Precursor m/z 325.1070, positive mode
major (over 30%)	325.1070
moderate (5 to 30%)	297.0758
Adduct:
[M+H]+
If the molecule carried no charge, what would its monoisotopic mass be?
324.0998
Which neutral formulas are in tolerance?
C19H16O5 (-0.2 ppm), C20H17FOS (+4.0 ppm), C12H13FN6O4 (+4.6 ppm); 35 CHNOPSFCl formulas within 5 ppm
Molecular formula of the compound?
C19H16O5
Can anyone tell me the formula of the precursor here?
C19H17O5+
What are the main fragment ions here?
297.0758 C17H13O5+
Assigned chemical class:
Flavones
Assigned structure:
CCOC(=O)COc1ccc2c(=O)cc(-c3ccccc3)oc2c1
Name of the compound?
Efloxate
Which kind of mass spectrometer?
Orbitrap ID-X
Which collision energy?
20% (normalized)
